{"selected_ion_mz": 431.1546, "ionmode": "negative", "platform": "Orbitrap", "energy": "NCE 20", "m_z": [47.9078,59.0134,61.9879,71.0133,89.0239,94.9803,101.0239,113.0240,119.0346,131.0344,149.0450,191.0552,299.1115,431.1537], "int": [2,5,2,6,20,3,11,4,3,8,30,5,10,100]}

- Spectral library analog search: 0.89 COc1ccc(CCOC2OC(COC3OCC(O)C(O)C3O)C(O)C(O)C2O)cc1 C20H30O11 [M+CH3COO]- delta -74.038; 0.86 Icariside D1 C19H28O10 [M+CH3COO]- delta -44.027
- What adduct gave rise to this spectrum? [M-H]-
- Which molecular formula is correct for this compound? C19H28O11
- Peak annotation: 149.0450 C5H9O5-; 101.0239 C4H5O3-; 89.0239 C3H5O3-
- Seeing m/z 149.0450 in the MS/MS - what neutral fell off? C14H18O6
- Compound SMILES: C1(O)C(COC2OCC(O)(CO)C2O)OC(OCCc2ccc(O)cc2)C(O)C1O
- Compound: Osmanthuside H
